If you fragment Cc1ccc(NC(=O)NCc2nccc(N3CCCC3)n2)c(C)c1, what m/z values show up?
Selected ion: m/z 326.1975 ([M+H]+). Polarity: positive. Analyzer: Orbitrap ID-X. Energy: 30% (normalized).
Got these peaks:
LARGE (> 30 %): [179.129; 205.108]
MEDIUM (5–30 %): [148.087]
SMALL (≤ 5 %): [133.076]
